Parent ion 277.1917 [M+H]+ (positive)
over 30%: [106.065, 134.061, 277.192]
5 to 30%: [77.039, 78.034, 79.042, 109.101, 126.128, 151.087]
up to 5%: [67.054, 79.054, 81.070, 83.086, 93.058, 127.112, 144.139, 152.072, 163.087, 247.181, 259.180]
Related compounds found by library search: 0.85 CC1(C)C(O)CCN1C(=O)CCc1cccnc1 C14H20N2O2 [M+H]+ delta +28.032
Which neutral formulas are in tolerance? C13H25FN2O3 (-1.8 ppm), C16H24N2O2 (+2.3 ppm), C14H29O3P (-3.6 ppm), C15H29ClO2 (-4.3 ppm), C13H28N2O2S (-9.9 ppm); 8 CHNOPSFCl formulas within 10 ppm
Suggest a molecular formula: C16H24N2O2
Fragmentation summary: 151.087 C8H11N2O+; 134.061 C8H8NO+; 106.065 C7H8N+
Which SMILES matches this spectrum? CC(C(=O)NCC1CCOC1C(C)C)c1cccnc1
MS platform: Bruker timsTOF Pro 2
CE: 20/40/60 eV combined
CCS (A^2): 172.8
